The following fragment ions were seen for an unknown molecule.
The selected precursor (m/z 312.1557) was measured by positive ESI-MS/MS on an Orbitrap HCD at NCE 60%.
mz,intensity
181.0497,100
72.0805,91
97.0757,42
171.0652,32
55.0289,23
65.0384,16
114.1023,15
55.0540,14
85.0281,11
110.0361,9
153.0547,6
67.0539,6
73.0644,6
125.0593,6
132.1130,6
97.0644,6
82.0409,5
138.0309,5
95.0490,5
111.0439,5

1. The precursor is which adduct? [M+H]+
2. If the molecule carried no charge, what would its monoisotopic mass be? 311.1481
3. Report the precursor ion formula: C14H22N3O5+
4. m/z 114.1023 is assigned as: C5H12N3+
5. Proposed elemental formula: C14H21N3O5
6. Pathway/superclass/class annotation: Shikimates and Phenylpropanoids; Phenolic acids (C6-C1); Simple phenolic acids
7. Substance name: Leonurine
8. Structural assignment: COc1cc(C(=O)OCCCCN=C(N)N)cc(OC)c1O
9. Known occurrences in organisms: Leonurus sibiricus
